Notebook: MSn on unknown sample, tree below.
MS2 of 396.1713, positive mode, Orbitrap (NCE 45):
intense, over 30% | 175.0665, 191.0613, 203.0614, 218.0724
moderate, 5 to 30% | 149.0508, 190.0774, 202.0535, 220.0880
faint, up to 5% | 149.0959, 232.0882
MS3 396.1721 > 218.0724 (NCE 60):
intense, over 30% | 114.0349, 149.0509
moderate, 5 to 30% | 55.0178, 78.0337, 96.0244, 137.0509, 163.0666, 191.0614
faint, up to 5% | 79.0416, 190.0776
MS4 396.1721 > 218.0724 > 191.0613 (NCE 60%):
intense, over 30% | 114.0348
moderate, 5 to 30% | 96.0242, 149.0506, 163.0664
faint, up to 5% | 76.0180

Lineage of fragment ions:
C22H23FN3O3+ -(C11H14O2)-> C11H9FN3O+ -(CHN)-> C10H8FN2O+
Adduct: [M+H]+
Formula: C22H22FN3O3
Smiles: CC(C)c1ccc(OCC(=O)N2CCc3nc4ccc(F)cn4c(=O)c3C2)cc1
